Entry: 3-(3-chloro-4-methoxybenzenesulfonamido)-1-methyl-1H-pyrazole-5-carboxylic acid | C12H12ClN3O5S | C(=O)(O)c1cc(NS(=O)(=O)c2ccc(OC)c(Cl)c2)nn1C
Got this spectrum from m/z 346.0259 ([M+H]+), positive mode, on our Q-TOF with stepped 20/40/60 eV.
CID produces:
mz: 96.0559; 98.0241; 140.0458; 142.0183; 186.0661; 204.0077; 204.9724; 206.0118; 221.0352; 245.0798; 280.0487; 346.0259
Intensity: 7.9; 17.0; 90.0; 7.4; 9.2; 8.9; 9.2; 7.4; 13.5; 12.5; 39.2; 100.0
